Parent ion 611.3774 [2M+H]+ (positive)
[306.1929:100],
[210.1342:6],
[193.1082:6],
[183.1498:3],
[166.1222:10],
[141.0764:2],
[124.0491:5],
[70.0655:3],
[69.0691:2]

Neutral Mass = 305.1852
Formula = C15H23N5O2
Smiles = Cc1n[nH]c(CC(=O)NC2CC(NC(=O)C3CCCC3)C2)n1
Instrument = Bruker timsTOF Pro 2
Collision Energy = 20/40/60 eV combined
Ccs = 258.5
